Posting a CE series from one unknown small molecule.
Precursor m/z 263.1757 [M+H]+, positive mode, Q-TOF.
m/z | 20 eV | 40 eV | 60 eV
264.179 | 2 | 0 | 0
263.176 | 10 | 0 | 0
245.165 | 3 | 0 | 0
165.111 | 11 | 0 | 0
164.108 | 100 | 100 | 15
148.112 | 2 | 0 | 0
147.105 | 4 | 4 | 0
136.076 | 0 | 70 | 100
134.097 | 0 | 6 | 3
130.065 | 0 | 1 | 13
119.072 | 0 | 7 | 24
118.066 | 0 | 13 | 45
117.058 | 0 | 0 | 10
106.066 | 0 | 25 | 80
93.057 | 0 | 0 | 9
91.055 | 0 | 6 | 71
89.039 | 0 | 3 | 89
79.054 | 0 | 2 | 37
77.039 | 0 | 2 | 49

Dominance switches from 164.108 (C10H14NO+) to 136.076 (C8H10NO+) across the collision energy range.
Q: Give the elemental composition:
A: C15H22N2O2
Q: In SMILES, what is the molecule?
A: CCN(CC(=O)N(C)C1CC1)c1cccc(CO)c1
